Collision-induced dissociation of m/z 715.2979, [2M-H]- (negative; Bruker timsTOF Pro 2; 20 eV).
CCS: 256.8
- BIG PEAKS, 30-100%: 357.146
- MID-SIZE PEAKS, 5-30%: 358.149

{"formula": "C19H22N2O5", "precursor_ion": "C38H43N4O10-"}
